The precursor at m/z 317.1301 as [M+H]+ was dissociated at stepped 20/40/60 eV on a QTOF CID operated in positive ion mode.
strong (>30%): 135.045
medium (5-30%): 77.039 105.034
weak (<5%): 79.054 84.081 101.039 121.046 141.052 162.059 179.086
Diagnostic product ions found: 77.039 = phenyl. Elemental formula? C17H17FN2O3. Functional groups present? amide, tertiary amine, benzene ring, aryl fluoride. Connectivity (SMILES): CN(Cc1ccc2c(c1)OCO2)C(C(N)=O)c1ccc(F)cc1.
